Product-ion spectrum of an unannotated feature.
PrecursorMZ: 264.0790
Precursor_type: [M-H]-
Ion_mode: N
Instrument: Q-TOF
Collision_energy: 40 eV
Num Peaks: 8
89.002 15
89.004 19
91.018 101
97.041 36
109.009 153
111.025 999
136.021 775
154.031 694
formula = C12H12FN3O3
groups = amide; phenol; benzene ring; aryl fluoride
smiles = Cc1noc(CCNC(=O)c2cc(F)ccc2O)n1
